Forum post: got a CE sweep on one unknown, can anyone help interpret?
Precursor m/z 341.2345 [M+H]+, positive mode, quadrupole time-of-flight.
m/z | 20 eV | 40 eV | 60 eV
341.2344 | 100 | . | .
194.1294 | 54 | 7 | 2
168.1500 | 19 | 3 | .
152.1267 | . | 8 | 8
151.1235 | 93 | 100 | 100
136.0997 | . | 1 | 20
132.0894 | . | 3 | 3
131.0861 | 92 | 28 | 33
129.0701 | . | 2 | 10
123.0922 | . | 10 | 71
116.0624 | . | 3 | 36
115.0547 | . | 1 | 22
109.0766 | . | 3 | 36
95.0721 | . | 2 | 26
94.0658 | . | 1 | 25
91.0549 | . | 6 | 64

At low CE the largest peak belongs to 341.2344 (C20H29N4O+); by high CE, 151.1235 (C9H15N2+) is largest.
1. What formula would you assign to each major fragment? 194.1294 C10H16N3O+; 168.1500 C9H18N3+; 151.1235 C9H15N2+; 136.0997 C8H12N2+; 131.0861 C10H11+; 129.0701 C10H9+; 123.0922 C7H11N2+; 116.0624 C9H8+
2. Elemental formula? C20H28N4O
3. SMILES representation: Cc1nn(C)c(C)c1CC(C)NC(=O)NCc1ccc(C2CC2)cc1
